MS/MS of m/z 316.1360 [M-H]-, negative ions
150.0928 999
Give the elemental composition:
C18H20FNO3
What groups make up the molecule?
carboxylic acid; amide; benzene ring; aryl fluoride
Elucidated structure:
O=C(O)C(CNC(=O)C1CC2C=CC1CC2)c1ccc(F)cc1
Which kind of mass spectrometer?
Bruker timsTOF Pro 2
CE:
40 eV
Collision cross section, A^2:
178.2
